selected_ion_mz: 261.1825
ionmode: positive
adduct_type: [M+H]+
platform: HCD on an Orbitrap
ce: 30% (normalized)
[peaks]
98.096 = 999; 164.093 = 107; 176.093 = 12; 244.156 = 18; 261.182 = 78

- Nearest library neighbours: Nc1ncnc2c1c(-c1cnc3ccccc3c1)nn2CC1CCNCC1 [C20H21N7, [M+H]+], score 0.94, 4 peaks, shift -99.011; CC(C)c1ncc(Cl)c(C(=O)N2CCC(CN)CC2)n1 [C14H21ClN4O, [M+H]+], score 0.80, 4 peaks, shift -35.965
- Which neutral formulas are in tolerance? C15H23F3 (+0.1 ppm), C13H20N6 (+1.1 ppm), C10H21FN6O (-3.3 ppm)
- Best-fit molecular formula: C13H20N6
- MS2 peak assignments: 164.093 C7H10N5+, 98.096 C6H12N+
- Suggested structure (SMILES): CN(CC1CCNCC1)c1ncnc2c1cnn2C
